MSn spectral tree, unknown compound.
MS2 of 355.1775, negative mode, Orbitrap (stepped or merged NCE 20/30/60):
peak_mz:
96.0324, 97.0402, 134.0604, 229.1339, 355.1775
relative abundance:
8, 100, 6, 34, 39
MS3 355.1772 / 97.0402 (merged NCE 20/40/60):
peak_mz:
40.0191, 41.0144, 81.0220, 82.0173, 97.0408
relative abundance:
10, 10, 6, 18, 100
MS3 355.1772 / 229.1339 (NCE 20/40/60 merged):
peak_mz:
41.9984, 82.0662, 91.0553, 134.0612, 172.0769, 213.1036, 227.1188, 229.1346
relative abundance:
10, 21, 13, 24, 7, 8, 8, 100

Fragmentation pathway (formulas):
C19H23N4O3-, minus C15H18N2O2 gives C4H5N2O-
C19H23N4O3-, minus C5H6N2O2 gives C14H17N2O-
{"adduct": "[M-H]-", "formula": "C19H24N4O3", "smiles": "Cc1cc(NC(=O)CN2CCC(NC(=O)c3ccccc3C)CC2)no1"}
